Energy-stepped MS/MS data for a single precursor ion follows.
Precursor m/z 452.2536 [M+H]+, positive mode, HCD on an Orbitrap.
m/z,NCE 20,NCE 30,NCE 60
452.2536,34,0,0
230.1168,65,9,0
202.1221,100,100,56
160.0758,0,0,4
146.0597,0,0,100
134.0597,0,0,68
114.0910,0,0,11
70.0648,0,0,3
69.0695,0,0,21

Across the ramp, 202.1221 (C13H16NO+) is the base peak at the low end and 146.0597 (C9H8NO+) at the high end.
Fragments: 230.1168 C14H16NO2+; 202.1221 C13H16NO+; 146.0597 C9H8NO+; 134.0597 C8H8NO+; 114.0910 C6H12NO+; 69.0695 C5H9+
Formula: C26H33N3O4
Smiles: CCC(C)C(C(=O)Nc1cccc(OCCN2CCOCC2)c1)N1Cc2ccccc2C1=O
